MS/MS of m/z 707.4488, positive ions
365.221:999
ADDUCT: [2M+Na]+
NEUTRAL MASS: 342.2307
FORMULA: C21H30N2O2
PRECURSOR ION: C42H60N4NaO4+
INSTRUMENT: Bruker timsTOF Pro 2
COLLISION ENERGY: 60 eV
CCS: 282.8
